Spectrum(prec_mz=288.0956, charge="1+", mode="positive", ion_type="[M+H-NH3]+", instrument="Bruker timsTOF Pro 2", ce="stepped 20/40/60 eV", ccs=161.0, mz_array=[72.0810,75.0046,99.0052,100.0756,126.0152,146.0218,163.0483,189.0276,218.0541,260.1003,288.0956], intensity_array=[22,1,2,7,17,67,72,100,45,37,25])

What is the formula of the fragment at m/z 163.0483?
C6H6F3N2+
Provide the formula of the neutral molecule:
C12H15F3N4O2
Structure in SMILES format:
CC(C)(CNC(=O)Nc1cc(C(F)(F)F)ccn1)C(N)=O
